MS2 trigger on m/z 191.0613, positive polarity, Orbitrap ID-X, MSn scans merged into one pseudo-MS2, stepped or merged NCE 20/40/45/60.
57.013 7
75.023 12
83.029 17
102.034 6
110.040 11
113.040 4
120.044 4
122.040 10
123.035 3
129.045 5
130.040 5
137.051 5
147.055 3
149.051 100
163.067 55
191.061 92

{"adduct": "[M+H-H2O]+", "formula": "C10H9FN2O2", "fragments": "163.067 C9H8FN2+, 149.051 C8H6FN2+, 137.051 C7H6FN2+, 129.045 C8H5N2+, 102.034 C7H4N+", "groups": "carboxylic acid; benzene ring; imidazole; aryl fluoride", "smiles": "O=C(O)CCc1nc2c(F)cccc2[nH]1"}
